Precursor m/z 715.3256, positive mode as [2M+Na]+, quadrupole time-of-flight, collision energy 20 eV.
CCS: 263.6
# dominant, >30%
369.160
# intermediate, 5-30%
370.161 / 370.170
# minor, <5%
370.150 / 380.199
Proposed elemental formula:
C19H23FN2O3
Give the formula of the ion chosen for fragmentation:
C38H46F2N4NaO6+
